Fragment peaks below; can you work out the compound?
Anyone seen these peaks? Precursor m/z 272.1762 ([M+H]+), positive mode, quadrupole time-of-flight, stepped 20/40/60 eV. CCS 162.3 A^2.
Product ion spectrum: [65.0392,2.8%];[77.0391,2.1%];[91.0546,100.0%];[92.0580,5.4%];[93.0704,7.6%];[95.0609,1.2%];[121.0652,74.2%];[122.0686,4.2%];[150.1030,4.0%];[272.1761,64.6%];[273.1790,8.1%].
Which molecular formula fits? C16H21N3O
Suggested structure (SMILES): COc1ccccc1CN1CCC(c2ccn[nH]2)CC1
What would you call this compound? 1-[(2-methoxyphenyl)methyl]-4-(1H-pyrazol-5-yl)piperidine
